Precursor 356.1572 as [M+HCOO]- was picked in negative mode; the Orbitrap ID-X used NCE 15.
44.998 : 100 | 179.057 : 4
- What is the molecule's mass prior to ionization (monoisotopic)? 311.1594
- So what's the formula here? C13H21N5O4
- What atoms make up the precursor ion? C14H22N5O6-
- State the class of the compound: Imidazopyrimidines / Purines and purine derivatives
- What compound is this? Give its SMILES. c12c(=O)n(C)c(=O)n(C)c1ncn2CC(O)CN(C)CCO
- Exam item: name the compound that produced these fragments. Xanthinol
